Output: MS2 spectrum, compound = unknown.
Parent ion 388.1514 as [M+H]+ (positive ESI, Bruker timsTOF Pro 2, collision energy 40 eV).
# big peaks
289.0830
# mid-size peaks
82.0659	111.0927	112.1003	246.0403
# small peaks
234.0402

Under [M+H]+, neutral M equals 388.1514 - 1.0073 = 387.1441 Da.
Formula: C17H23F2N3O3S, +3.4 ppm, RDBE 7 (one of 102 candidates at 10 ppm).
Diagnostic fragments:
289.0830 C12H15F2N2O2S+, loss of C5H9NO
246.0403 C10H10F2NO2S+, loss of C7H14N2O
112.1003 C6H12N2+, loss of C11H12F2NO3S
111.0927 C6H11N2+, loss of C11H13F2NO3S
82.0659 C5H8N+, loss of C12H16F2N2O3S
Observed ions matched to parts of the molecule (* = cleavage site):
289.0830 *CN1CCCN(S(=O)(=O)c2cc(F)cc(F)c2)CC1
112.1003 *CN1CCCN(*)CC1
111.0927 *CN1CCCN(*)CC1
Conclusion: 2-[4-(3,5-difluorobenzenesulfonyl)-1,4-diazepan-1-yl]-1-(pyrrolidin-1-yl)ethan-1-one, C17H23F2N3O3S, c1(F)cc(F)cc(S(=O)(=O)N2CCCN(CC(=O)N3CCCC3)CC2)c1.
